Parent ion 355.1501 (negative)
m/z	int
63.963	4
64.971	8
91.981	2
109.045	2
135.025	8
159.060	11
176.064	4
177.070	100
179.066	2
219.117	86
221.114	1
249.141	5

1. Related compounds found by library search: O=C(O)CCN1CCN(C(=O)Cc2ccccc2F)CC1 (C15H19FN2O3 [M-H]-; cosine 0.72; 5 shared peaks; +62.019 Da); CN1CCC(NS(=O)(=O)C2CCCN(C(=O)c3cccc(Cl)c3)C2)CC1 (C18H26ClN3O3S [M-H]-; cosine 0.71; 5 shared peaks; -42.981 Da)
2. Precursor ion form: [M-H]-
3. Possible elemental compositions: C17H25FN2O3S (+1.1 ppm), C19H23F3O3 (-7.2 ppm), C14H29O8P (-7.4 ppm); 68 CHNOPSFCl formulas within 10 ppm
4. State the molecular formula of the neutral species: C17H25FN2O3S
5. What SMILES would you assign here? C1CCC(CNS(=O)(=O)C(C)C)CN1C(=O)Cc1cccc(F)c1
6. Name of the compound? N-({1-[2-(3-fluorophenyl)acetyl]piperidin-3-yl}methyl)propane-2-sulfonamide
7. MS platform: Bruker timsTOF Pro 2
8. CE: 40 eV
9. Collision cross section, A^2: 181.6
